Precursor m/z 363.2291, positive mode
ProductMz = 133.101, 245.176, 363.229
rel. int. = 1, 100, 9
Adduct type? [M+H]+. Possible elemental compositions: C21H26N6 (-0.2 ppm), C18H35FN2S2 (-2.1 ppm), C10H29ClF2N10 (-4.1 ppm); 15 CHNOPSFCl formulas within 5 ppm. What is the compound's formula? C21H26N6. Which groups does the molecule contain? benzene ring; piperidine; pyrrolidine; imidazole; pyrimidine. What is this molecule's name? 1-({1-[6-(piperidin-1-yl)pyrimidin-4-yl]pyrrolidin-2-yl}methyl)-1H-1,3-benzodiazole. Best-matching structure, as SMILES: c1ccc2c(c1)ncn2CC1CCCN1c1cc(N2CCCCC2)ncn1. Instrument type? Orbitrap ID-X. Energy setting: NCE 20.
